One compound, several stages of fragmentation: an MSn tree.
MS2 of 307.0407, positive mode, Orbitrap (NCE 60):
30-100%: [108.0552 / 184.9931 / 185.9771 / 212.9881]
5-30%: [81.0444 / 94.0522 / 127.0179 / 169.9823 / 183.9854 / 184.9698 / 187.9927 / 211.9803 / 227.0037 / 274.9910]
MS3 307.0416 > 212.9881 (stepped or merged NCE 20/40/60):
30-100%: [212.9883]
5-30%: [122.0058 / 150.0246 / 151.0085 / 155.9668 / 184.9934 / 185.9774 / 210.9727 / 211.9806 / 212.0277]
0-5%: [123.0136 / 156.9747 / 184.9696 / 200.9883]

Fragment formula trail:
C13H12ClN4OS+ -(C5H6N2)-> C8H6ClN2OS+
{"adduct": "[M+H]+", "formula": "C13H11ClN4OS", "smiles": "COc1ccc(Cl)c2sc(NCc3ncccn3)nc12"}
